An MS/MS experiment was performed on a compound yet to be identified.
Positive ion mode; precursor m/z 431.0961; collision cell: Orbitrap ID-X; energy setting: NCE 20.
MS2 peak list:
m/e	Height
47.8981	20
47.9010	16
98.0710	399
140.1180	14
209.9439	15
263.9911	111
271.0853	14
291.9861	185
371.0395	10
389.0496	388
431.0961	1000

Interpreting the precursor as [M+H]+ gives M = 431.0961 - 1.0073, i.e. 430.0888 Da.
A 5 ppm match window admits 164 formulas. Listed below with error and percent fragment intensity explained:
C15H19N4O9P -0.3 ppm, 97%
C16H19ClN4O8 -0.7 ppm, 97%
C17H23ClN4O3S2 -2.8 ppm, 97%
Coverage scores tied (C17H23ClN4O3S2, C15H19N4O9P); formula set to C17H23ClN4O3S2 (-2.8 ppm, RDBE 8).
Key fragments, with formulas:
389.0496 C14H18ClN4O3S2+, loss of propene (C3H6)
291.9861 C10H11ClNO3S2+, loss of C7H13N3
263.9911 C9H11ClNO2S2+, loss of C8H13N3O
98.0710 C4H8N3+, loss of C13H16ClNO3S2
Annotation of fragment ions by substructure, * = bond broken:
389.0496 *n1nc(C)cc1NC(=O)C1CCN(S(=O)(=O)c2ccc(Cl)s2)CC1
291.9861 *C(=O)C1CCN(S(=O)(=O)c2ccc(Cl)s2)CC1
263.9911 *C1CCN(S(=O)(=O)c2ccc(Cl)s2)CC1
98.0710 *Nc1cc(C)nn1*
Assigned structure Cc1cc(NC(=O)C2CCN(S(=O)(=O)c3ccc(Cl)s3)CC2)n(C(C)C)n1; molecular formula C17H23ClN4O3S2.
